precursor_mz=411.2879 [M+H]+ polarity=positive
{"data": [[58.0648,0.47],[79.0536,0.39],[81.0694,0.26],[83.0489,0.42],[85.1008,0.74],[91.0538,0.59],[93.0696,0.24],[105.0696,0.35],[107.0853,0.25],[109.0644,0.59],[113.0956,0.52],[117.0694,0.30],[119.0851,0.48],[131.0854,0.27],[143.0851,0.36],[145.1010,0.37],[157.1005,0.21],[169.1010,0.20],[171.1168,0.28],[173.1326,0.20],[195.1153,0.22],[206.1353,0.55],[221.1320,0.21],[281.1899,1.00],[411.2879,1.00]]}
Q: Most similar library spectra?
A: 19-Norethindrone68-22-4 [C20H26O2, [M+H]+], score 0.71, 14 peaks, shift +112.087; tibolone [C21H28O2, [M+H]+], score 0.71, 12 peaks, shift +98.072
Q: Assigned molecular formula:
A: C27H38O3
Q: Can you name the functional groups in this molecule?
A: ester, ketone, alkyne, steroid-type tetracycle
Q: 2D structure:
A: C#CC1(OC(=O)CCCCCC)CCC2C3CCC4=CC(=O)CCC4C3CCC21C
Q: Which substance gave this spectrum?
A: norethisteroneenanthate
Q: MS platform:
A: Orbitrap ID-X
Q: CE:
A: NCE 20/30/60 merged
